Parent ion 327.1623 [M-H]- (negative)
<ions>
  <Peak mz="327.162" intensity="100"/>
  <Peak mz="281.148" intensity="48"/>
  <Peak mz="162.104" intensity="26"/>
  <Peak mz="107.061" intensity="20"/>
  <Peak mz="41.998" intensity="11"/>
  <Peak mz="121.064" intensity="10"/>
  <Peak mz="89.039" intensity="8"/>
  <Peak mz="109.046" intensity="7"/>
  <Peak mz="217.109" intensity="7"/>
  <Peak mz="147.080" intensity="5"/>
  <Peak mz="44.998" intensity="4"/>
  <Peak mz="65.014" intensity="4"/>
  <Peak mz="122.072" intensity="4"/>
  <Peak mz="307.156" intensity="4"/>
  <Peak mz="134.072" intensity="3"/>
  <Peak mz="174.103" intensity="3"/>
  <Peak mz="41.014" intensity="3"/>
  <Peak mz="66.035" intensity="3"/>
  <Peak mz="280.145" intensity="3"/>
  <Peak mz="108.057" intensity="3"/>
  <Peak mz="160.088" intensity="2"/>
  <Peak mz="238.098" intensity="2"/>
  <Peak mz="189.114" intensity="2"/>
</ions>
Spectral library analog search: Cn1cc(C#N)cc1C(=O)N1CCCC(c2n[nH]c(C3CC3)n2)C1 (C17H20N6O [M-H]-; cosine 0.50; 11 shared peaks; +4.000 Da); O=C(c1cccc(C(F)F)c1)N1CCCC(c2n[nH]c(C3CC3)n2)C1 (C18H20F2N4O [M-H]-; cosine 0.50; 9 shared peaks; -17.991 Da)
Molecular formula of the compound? C18H21FN4O
What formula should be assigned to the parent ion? C18H20FN4O-
Suggested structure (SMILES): Cc1cccc(C(=O)N2CCCC(c3n[nH]c(C4CC4)n3)C2)c1F
Name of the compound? 3-(5-cyclopropyl-1H-1,2,4-triazol-3-yl)-1-(2-fluoro-3-methylbenzoyl)piperidine
Instrument: Orbitrap ID-X, MSn scans merged into one pseudo-MS2
CE: merged NCE 20/40/45/60
